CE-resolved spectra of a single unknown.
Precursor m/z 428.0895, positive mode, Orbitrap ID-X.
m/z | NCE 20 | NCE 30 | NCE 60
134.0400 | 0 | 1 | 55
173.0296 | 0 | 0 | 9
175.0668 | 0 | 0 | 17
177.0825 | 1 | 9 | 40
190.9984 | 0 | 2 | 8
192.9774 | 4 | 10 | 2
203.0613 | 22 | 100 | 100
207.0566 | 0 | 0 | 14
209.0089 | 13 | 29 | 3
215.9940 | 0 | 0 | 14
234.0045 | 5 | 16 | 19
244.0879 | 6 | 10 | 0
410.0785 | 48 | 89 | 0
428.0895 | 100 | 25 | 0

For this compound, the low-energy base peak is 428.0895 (C21H19FN3O2S2+) and the high-energy base peak is 203.0613 (C11H8FN2O+).
{"adduct": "[M+H]+", "formula": "C21H18FN3O2S2", "smiles": "s1cccc1-c1ccc(C(O)CNC(=O)c2cc(-c3ccc(F)cc3)nn2C)s1"}
